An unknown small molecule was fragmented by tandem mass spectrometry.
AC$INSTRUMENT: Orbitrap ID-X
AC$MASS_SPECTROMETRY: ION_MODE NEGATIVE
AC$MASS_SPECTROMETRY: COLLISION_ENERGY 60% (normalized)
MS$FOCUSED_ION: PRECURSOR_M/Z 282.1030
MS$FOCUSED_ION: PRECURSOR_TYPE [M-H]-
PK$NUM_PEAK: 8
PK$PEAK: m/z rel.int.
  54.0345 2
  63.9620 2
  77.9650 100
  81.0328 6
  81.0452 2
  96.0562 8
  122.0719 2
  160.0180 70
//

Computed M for [M-H]-: 282.1030 + 1.0073 = 283.1103
Considering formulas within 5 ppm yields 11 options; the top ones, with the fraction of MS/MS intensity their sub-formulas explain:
C11H17N5O2S -0.1 ppm, 100%
C8H18FN5O3S -4.1 ppm, 100%
C10H21NO6S +4.7 ppm, 54%
Candidate C11H17N5O2S preferred (-0.1 ppm, RDBE 6); candidates such as C8H18FN5O3S achieve the same coverage only with more heteroatom kinds.
Breaking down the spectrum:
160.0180 C4H6N3O2S-, loss of C7H10N2
77.9650 NO2S-, loss of C11H16N4
Pretty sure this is Cc1nn(C)c(C)c1CNS(=O)(=O)c1ccnn1C - formula checks out as C11H17N5O2S.
